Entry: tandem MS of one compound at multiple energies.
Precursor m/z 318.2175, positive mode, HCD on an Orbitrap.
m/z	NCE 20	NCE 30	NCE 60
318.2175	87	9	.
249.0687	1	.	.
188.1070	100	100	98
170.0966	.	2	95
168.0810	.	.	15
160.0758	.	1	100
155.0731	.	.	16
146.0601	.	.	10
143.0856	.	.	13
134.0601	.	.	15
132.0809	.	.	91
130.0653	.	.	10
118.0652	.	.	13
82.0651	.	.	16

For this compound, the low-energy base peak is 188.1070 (C12H14NO+) and the high-energy base peak is 160.0758 (C10H10NO+).
Question: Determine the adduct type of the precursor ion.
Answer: [M+H]+
Question: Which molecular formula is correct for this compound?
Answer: C18H27N3O2
Question: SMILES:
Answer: O=C(NCC1CN(C)CCO1)c1ccccc1N1CCCCC1
